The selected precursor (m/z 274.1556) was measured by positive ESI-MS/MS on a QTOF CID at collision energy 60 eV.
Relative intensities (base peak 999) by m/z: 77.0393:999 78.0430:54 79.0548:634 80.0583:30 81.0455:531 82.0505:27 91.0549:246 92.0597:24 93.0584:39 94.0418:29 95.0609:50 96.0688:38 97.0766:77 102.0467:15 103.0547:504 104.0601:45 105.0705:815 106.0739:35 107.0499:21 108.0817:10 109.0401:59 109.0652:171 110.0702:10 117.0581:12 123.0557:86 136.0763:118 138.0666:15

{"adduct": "[M+H]+", "formula": "C15H19N3O2", "smiles": "COc1c(C)cccc1CNC(=O)c1cc(C)nn1C"}
